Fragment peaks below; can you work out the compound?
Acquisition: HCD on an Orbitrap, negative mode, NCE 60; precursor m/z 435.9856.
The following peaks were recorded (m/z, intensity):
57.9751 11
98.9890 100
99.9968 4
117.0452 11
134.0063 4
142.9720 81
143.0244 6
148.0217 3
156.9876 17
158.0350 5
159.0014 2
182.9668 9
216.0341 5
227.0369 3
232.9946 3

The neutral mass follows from [M+Cl]- as 435.9856 - 34.9694 = 401.0162 Da.
Of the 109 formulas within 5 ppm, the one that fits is C17H12ClN5OS2 (-2.4 ppm, RDBE 14).
Diagnostic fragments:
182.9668 C8H4ClOS-, loss of C9H8ClN5S
156.9876 C7H6ClS-, loss of C10H6ClN5OS
142.9720 C6H4ClS-, loss of C11H8ClN5OS
134.0063 C7H4NS-, loss of C10H8Cl2N4OS
57.9751 CNS-, loss of C16H12Cl2N4OS
Structural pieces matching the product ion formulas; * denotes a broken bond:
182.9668 *C(=O)CSc1ccc(Cl)cc1
156.9876 *CSc1ccc(Cl)cc1
142.9720 *Sc1ccc(Cl)cc1
Conclusion: 2-[(4-chlorophenyl)sulfanyl]-N-(4-[1,2,4]triazolo[3,4-b][1,3,4]thiadiazol-6-ylphenyl)acetamide, C17H12ClN5OS2, O=C(CSc1ccc(Cl)cc1)Nc1ccc(-c2nn3cnnc3s2)cc1.
